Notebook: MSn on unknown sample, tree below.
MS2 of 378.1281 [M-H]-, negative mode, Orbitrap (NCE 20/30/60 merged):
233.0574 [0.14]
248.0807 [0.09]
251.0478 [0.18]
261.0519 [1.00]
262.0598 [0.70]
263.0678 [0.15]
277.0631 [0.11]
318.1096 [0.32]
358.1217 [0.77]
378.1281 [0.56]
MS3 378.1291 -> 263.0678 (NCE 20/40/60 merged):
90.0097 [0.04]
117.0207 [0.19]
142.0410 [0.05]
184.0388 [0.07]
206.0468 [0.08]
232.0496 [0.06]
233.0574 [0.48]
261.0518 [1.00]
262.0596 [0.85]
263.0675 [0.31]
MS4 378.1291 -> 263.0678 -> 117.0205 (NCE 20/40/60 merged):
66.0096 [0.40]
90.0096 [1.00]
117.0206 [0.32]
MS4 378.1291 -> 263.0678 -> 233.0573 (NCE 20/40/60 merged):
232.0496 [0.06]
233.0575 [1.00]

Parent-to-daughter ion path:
C16H15F3N7O- -(C3H8F3N)-> C13H7N6O- -(C8H6N2O)-> C5HN4-
C16H15F3N7O- -(C3H8F3N)-> C13H7N6O- -(CH2O)-> C12H5N6-
formula: C16H16F3N7O
smiles: N#Cc1cnc(Nc2cc(NCC3CNCCO3)c(C(F)(F)F)cn2)cn1
